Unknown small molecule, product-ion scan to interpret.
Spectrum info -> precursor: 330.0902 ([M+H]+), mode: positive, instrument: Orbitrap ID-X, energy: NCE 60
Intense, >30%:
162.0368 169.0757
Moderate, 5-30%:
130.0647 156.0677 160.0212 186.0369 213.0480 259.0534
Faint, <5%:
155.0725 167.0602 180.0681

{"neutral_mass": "329.0834", "precursor_ion": "C16H16N3O3S+", "formula": "C16H15N3O3S", "smiles": "COC(=O)CNC(=O)c1csc(-c2cc3ccccc3n2C)n1"}
